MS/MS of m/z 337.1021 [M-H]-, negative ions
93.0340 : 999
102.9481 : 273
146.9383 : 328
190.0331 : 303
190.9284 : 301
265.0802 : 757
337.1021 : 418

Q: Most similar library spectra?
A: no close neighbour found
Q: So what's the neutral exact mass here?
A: 338.1089
Q: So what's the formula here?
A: C19H18N2O2S
Q: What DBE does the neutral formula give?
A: 12
Q: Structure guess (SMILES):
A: Cc1nc(-c2ccc(NC(=O)C(C)Oc3ccccc3)cc2)cs1
Q: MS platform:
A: Orbitrap ID-X
Q: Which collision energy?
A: merged NCE 20/30/60
